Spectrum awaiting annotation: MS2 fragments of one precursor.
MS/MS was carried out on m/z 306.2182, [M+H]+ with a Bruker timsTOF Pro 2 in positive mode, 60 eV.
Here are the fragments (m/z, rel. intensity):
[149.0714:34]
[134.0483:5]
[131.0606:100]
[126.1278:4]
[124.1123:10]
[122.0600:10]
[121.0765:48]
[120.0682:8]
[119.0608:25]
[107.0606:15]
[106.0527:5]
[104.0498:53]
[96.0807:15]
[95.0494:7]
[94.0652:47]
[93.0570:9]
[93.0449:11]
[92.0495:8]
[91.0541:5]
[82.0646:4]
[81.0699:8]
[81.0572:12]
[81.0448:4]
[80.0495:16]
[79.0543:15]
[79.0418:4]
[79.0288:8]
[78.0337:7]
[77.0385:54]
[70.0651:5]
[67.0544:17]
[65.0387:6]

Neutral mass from [M+H]+: 306.2182 - 1.0073 = 305.2109 Da.
Formula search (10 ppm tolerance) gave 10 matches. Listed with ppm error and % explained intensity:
C10H27N9S -0.3 ppm, 30%
C17H27N3O2 +2.0 ppm, 100%
C10H24FN9O +7.0 ppm, 35%
C12H25F2N7 -9.9 ppm, 33%
Note: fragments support C17H27N3O2 best. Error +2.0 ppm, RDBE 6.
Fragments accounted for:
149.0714 C8H9N2O+, loss of C9H19NO
131.0606 C8H7N2+, loss of C9H21NO2
121.0765 C7H9N2+, loss of C10H19NO2
119.0608 C7H7N2+, loss of C10H21NO2
104.0498 C7H6N+, loss of C10H22N2O2
94.0652 C6H8N+, loss of C11H20N2O2
80.0495 C5H6N+, loss of C12H22N2O2
77.0385 C6H5+, loss of C11H23N3O2
67.0544 C5H7+, loss of C12H21N3O2
Bond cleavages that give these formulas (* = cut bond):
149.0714 *C(=O)c1cncnc1C(C)C
121.0765 *c1cncnc1C(C)C
119.0608 *c1cncnc1C(C)C
94.0652 *C1CCCCN(*)C1
The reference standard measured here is 3-(2-methoxyethyl)-1-[4-(propan-2-yl)pyrimidine-5-carbonyl]azepane, C17H27N3O2, COCCC1CCCCN(C(=O)c2cncnc2C(C)C)C1.
